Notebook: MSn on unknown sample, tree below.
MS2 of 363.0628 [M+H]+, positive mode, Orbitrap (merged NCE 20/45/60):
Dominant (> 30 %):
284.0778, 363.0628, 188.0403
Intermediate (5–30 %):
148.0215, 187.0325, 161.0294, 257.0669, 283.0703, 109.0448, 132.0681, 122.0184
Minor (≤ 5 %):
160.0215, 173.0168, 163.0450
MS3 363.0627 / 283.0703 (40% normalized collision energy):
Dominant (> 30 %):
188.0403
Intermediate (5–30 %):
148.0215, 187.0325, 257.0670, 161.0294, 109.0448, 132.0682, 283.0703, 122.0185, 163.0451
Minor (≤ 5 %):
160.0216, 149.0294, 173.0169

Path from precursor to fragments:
C17H16FN2O2S2+, minus CH4O2S gives C16H12FN2S+
{"formula": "C17H15FN2O2S2", "smiles": "c1cc(F)ccc1Cc1nc(-c2ccc(NS(C)(=O)=O)cc2)cs1"}
